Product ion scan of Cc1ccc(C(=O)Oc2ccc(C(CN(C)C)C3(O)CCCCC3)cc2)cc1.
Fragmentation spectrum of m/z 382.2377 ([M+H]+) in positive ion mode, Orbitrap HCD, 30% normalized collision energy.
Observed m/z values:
58.0649 = 100 <C3H8N+> | 119.0489 = 14 <C8H7O+> | 364.2277 = 3 <C24H30NO2+>
